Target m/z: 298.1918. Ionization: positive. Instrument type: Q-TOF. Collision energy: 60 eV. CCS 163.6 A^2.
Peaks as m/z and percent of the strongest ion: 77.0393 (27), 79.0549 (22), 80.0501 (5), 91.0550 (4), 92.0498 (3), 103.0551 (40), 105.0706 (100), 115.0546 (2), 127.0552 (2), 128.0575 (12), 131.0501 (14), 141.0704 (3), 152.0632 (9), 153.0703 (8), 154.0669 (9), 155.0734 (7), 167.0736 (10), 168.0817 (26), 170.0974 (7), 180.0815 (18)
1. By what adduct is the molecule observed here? [M+H]+
2. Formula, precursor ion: C18H24N3O+
3. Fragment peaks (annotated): 168.0817 C12H10N+, 105.0706 C8H9+, 103.0551 C8H7+, 79.0549 C6H7+, 77.0393 C6H5+
4. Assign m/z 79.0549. C6H7+
5. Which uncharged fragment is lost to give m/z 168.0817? C6H14N2O
6. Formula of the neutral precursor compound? C18H23N3O
7. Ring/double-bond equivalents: 9
8. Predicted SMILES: NCC1CCN(C(=O)c2cccn2CCc2ccccc2)C1
